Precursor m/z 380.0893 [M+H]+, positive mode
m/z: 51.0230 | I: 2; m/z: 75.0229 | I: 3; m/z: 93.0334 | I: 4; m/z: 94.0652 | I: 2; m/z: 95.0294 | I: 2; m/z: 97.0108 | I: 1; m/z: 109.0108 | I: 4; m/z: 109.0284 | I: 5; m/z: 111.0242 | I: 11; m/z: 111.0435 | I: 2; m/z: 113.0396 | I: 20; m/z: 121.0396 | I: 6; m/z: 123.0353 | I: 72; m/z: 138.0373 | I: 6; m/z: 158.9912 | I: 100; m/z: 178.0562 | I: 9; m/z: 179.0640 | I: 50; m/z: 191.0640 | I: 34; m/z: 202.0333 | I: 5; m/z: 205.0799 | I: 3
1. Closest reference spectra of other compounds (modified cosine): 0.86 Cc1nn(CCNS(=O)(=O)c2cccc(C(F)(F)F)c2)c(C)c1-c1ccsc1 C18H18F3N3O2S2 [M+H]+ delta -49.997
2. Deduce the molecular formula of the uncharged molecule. C17H18FN3O2S2
3. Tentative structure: Cc1nn(CCNS(=O)(=O)c2ccccc2F)c(C)c1-c1cccs1
4. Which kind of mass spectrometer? Orbitrap ID-X
5. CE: 60% (normalized)
